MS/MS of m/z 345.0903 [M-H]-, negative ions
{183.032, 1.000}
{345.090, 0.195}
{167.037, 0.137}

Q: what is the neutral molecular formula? C17H18N2O4S. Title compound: 6-[(2,6-dimethylmorpholino)sulfonyl]benzo[cd]indol-2(1H)-one. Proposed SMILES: CC1CN(S(=O)(=O)c2ccc3c4c(cccc24)C(=O)N3)CC(C)O1. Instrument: Orbitrap ID-X. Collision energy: 45% (normalized).
